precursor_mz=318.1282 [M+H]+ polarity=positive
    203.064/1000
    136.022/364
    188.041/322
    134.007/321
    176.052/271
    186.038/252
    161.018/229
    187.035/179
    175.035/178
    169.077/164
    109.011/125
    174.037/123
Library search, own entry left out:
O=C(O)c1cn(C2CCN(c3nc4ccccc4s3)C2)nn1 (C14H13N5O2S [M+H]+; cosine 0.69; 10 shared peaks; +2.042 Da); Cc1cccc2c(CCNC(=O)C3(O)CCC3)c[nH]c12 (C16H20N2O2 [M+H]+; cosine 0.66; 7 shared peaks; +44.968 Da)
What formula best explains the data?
C16H19N3O2S
Main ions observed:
203.064 C11H11N2S+; 188.041 C10H8N2S+; 187.035 C10H7N2S+; 186.038 C11H8NS+; 176.052 C10H10NS+; 161.018 C8H5N2S+; 136.022 C7H6NS+; 134.007 C7H4NS+
Moieties:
amide; benzene ring; morpholine; pyrrolidine; thiazole
Proposed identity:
2-[2-(morpholine-4-carbonyl)pyrrolidin-1-yl]-1,3-benzothiazole
Best-matching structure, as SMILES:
O=C(C1CCCN1c1nc2ccccc2s1)N1CCOCC1
MS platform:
Bruker timsTOF Pro 2
Which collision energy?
60 eV
Collision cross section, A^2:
171.3
